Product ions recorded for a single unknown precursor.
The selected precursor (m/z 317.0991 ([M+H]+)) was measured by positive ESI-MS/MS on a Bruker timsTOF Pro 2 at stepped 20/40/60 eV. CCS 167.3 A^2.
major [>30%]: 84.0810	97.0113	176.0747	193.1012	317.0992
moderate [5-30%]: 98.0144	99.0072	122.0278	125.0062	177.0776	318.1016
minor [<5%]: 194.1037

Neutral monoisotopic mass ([M+H]+): 317.0991 - 1.0073 = 316.0918 Da
Formula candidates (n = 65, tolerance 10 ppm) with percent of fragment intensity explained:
C11H14F2N6OS +0.1 ppm, 97%
C13H20N2O3S2 +0.9 ppm, 97%
C9H16F3N4O3P +1.9 ppm, 95%
C10H18F2N2O5S +4.3 ppm, 95%
C12H15F2N4O2P +5.6 ppm, 97%
Equal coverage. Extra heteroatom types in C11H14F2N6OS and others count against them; C13H20N2O3S2 stands (+0.9 ppm, RDBE 5).
Breaking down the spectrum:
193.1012 C7H17N2O2S+, loss of C6H4OS
176.0747 C7H14NO2S+, loss of C6H7NOS
125.0062 C6H5OS+, loss of C7H16N2O2S
122.0278 C3H8NO2S+, loss of C10H13NOS
97.0113 C5H5S+, loss of C8H16N2O3S
84.0810 C5H10N+, loss of C8H11NO3S2; tetrahydropyridinium (piperidine type)
Hit: N-[1-(ethanesulfonyl)piperidin-4-yl]-2-(thiophen-2-yl)acetamide, C13H20N2O3S2, CCS(=O)(=O)N1CCC(NC(=O)Cc2cccs2)CC1
